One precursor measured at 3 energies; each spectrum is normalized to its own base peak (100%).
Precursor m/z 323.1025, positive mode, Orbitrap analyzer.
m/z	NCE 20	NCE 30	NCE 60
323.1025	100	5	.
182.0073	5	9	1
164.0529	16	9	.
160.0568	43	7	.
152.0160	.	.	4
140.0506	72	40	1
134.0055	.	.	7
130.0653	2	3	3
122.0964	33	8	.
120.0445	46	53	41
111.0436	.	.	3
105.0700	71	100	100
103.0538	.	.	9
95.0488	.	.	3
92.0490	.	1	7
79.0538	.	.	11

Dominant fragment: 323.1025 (C16H17F2N2OS+) at low energy, 105.0700 (C8H9+) at high energy.
Which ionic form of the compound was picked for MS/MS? [M+H]+. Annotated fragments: 164.0529 C9H10NS+; 160.0568 C7H8F2NO+; 140.0506 C7H7FNO+; 122.0964 C8H12N+; 120.0445 C7H6NO+; 105.0700 C8H9+; 79.0538 C6H7+. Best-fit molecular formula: C16H16F2N2OS. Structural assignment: FC(F)Oc1ccccc1NC(=S)NCCc1ccccc1.
